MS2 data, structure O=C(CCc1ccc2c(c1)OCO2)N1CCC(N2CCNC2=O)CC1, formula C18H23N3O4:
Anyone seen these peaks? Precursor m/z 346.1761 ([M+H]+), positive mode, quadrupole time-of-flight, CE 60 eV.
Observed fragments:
#1 135.0450, 100 (C8H7O2+)
#2 84.0811, 32 (C5H10N+)
#3 77.0388, 11 (C6H5+)
#4 125.0715, 8 (C6H9N2O+)
#5 105.0335, 7 (C7H5O+)
#6 87.0554, 7 (C3H7N2O+)
#7 79.0546, 6 (C6H7+)
#8 119.0503, 4 (C8H7O+)
#9 153.1039, 3 (C8H13N2O+)
#10 82.0656, 3 (C5H8N+)
#11 170.1306, 3 (C8H16N3O+)
#12 91.0547, 2 (C7H7+)
Ion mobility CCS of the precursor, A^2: 178.9
